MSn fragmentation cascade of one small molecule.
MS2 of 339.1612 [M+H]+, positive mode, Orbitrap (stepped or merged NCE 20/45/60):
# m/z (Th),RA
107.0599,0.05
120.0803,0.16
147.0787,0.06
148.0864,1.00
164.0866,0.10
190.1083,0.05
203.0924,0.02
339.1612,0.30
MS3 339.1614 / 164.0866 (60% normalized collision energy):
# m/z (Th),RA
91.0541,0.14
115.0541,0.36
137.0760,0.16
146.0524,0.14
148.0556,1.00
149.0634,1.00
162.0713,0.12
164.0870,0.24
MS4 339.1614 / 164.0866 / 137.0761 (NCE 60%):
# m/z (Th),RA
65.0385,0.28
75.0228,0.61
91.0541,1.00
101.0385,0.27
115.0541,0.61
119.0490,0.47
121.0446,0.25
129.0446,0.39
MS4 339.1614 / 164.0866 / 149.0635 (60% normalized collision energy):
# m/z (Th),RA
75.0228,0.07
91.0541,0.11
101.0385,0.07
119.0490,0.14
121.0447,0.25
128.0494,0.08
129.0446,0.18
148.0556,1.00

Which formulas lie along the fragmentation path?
C19H20FN4O+, minus C9H9N3O gives C10H11FN+, minus CHN gives C9H10F+
C19H20FN4O+, minus C9H9N3O gives C10H11FN+, minus CH3 gives C9H8FN+
Formula	C19H19FN4O
Smiles	Cc1cc(C(=O)N2CCc3cc(F)cc(C)c3C2)c2c(C)[nH]nc2n1
